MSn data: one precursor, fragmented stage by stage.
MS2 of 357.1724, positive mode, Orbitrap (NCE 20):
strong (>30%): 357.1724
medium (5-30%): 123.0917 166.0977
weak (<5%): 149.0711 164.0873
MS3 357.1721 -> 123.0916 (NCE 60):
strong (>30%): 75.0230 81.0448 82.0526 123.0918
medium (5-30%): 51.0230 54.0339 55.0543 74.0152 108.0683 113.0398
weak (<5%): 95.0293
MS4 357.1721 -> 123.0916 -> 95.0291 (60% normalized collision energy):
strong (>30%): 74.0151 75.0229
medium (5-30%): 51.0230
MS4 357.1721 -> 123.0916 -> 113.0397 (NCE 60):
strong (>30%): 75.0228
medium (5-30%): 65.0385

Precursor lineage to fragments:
C19H22FN4O2+ -(C12H11FN2O2)-> C7H11N2+
1. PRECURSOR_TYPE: [M+H]+
2. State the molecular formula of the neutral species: C19H21FN4O2
3. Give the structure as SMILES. C1CCCn2c(C(=O)NC3CCCN(c4ccccc4F)C3=O)cnc21
